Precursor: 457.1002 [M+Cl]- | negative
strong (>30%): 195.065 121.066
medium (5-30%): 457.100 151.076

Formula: C19H22N2O9
Precursor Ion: C19H22ClN2O9-
Fragments: 195.065 C10H11O4-; 151.076 C9H11O2-; 121.066 C8H9O-
Class: Nucleosides, nucleotides, and analogues / Pyrimidine nucleosides
Np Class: Carbohydrates > Nucleosides
Groups: ester, alcohol, methoxy, benzene ring, pyrimidine
Smiles: COc1cc(C)c(C(=O)OC2C(O)C(CO)OC2n2ccc(=O)[nH]c2=O)c(OC)c1
Name: kipukasin E
Reported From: Aspergillus versicolor
Instrument: Orbitrap ID-X, MSn scans merged into one pseudo-MS2
Collision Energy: stepped or merged NCE 15/20/40/60
